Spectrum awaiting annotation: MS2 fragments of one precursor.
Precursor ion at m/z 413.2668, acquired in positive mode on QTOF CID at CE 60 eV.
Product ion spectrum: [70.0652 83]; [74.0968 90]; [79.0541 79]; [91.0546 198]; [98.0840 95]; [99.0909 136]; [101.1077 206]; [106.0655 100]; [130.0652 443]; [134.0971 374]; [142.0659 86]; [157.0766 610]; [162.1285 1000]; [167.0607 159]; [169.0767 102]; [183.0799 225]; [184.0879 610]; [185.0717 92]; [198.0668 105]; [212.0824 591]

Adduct [M+H]+ -> M = 413.2668 - 1.0073 = 412.2595 Da
Searched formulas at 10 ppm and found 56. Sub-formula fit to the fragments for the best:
C19H33FN6O3 -0.7 ppm, 54%
C22H32N6O2 +2.1 ppm, 97%
C17H33ClN10 +4.1 ppm, 64%
C17H30F2N10 -6.7 ppm, 84%
Formula C22H32N6O2 matches the most product ion signal (+2.1 ppm, 10 rings plus double bonds).
Taking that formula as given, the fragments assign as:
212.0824 C12H10N3O+, loss of C10H23N3O
184.0879 C11H10N3+, loss of C11H23N3O2
162.1285 C11H16N+, loss of C11H17N5O2
157.0766 C10H9N2+, loss of C12H24N4O2
134.0971 C9H12N+, loss of C13H21N5O2
130.0652 C9H8N+, loss of C13H25N5O2
101.1077 C5H13N2+, loss of C17H20N4O2
99.0909 C5H11N2+, loss of C17H22N4O2
91.0546 C7H7+, loss of C15H26N6O2; benzyl/tropylium
Structure: CCN(CC)C(C(=O)Nc1cnn(CC(=O)N2CCN(C)CC2)c1)c1ccccc1 (C22H32N6O2).
